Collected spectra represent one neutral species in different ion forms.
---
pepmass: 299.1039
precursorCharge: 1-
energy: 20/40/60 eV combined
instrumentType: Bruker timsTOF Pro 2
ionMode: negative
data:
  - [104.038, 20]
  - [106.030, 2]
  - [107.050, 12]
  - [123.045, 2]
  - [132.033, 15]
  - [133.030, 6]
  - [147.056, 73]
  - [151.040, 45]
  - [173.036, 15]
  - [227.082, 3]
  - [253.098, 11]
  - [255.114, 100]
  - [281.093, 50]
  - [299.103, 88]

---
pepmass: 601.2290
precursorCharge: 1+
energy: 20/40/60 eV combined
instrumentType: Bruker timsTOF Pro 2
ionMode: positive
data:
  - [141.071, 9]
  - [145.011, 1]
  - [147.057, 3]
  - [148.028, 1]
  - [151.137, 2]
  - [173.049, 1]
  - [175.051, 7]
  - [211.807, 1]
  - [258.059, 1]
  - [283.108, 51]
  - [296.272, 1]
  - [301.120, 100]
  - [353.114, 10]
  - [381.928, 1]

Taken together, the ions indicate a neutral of 300.1112 from 299.1039 as [M-H]-; 300.1109 from 601.2290 as [2M+H]+.
Question: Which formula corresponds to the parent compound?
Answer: C16H16N2O4
Question: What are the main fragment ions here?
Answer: from the [2M+H]+ precursor, 301.120 C16H17N2O4+, 283.108 C16H15N2O3+, 175.051 C9H7N2O2+
Question: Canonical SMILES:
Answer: Cc1nc2cc(NC(=O)C3CC=CCC3C(=O)O)ccc2o1
